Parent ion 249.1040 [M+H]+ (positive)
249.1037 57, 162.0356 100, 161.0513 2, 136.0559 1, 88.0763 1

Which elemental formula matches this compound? C13H13FN2O2
Parent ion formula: C13H14FN2O2+
Connectivity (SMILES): O=C(NC1CCOC1)c1c[nH]c2cc(F)ccc12
Which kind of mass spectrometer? Bruker timsTOF Pro 2
Collision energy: 20 eV
Collision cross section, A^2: 152.4
